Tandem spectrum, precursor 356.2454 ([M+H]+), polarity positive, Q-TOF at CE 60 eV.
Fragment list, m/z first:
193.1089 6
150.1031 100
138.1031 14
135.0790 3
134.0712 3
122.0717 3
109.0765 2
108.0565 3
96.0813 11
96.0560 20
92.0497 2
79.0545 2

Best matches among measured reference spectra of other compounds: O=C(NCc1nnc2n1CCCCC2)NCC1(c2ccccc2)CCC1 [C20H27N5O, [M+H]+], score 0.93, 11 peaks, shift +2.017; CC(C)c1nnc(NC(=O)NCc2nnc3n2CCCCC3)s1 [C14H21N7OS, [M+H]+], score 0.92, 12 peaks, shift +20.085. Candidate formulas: C20H29N5O (+2.6 ppm), C12H33N7O3S (+4.4 ppm), C16H35ClFN3O2 (-5.8 ppm); 17 CHNOPSFCl formulas within 10 ppm. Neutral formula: C20H29N5O. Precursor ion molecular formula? C20H30N5O+. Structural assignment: CC(C)c1ccc(CCNC(=O)NCc2nnc3n2CCCCC3)cc1. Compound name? 1-{2-[4-(propan-2-yl)phenyl]ethyl}-3-({5H,6H,7H,8H,9H-[1,2,4]triazolo[4,3-a]azepin-3-yl}methyl)urea.
